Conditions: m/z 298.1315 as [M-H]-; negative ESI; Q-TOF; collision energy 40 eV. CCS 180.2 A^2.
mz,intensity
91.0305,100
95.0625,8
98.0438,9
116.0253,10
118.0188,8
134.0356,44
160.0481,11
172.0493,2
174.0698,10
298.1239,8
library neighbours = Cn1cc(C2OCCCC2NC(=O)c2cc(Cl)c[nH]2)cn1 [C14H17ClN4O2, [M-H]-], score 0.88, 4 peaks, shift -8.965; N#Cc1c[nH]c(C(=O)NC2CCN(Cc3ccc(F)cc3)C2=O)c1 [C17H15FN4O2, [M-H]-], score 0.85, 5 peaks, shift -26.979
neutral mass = 299.1382
formula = C15H17N5O2
fragments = 134.0356 C6H4N3O-; 116.0253 C6H2N3-; 95.0625 C5H7N2-; 91.0305 C5H3N2-
groups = amide, nitrile, imidazole
smiles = N#Cc1c[nH]c(C(=O)NC2CCOC2c2nccn2CC)c1
